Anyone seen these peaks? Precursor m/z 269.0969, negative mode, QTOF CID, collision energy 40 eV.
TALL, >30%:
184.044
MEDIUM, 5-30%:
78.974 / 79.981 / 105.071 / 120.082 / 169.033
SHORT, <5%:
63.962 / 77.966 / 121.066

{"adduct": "[M-H]-", "neutral_mass": "270.1038", "formula": "C12H18N2O3S", "fragments": "184.044 C8H10NO2S-; 169.033 C8H9O2S-; 105.071 C8H9-; 79.981 H2NO2S-; 78.974 HNO2S-; 63.962 O2S-", "smiles": "Cc1ccc(C)c(S(=O)(=O)NCCCC(N)=O)c1", "name": "4-(2,5-dimethylbenzenesulfonamido)butanamide"}
